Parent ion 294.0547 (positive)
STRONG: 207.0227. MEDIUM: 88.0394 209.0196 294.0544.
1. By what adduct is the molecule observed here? [M+H]+
2. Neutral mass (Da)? 293.0470
3. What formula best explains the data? C12H11N3O4S
4. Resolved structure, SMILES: NC(=O)OCCOC(=O)c1cnc(-c2ccncc2)s1
5. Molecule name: 2-(carbamoyloxy)ethyl 2-(pyridin-4-yl)-1,3-thiazole-5-carboxylate
6. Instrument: Bruker timsTOF Pro 2
7. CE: 20 eV
8. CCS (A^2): 169.7
